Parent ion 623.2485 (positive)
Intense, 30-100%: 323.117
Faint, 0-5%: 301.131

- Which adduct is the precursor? [2M+Na]+
- Neutral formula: C14H18F2N2O3
- Which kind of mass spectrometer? Bruker timsTOF Pro 2
- Collision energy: 20 eV
- CCS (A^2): 235.9
